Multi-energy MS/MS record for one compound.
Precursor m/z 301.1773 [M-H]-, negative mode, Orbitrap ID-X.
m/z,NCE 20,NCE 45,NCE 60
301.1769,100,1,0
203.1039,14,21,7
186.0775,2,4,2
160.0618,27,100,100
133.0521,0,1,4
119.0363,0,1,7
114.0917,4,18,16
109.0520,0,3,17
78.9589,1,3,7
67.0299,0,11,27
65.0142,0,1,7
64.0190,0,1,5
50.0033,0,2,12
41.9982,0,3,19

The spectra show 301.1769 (C15H21N6O-) as the strongest signal at low energy, with 160.0618 (C7H6N5-) taking its place at high energy.
Which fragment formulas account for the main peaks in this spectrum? 203.1039 C9H11N6-, 160.0618 C7H6N5-, 114.0917 C6H12NO-, 67.0299 C3H3N2-, 50.0033 C3N-, 41.9982 CNO-. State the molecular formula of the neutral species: C15H22N6O. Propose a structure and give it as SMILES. CCC(CC)C(=O)NCCNc1ccc(-n2cccn2)nn1.
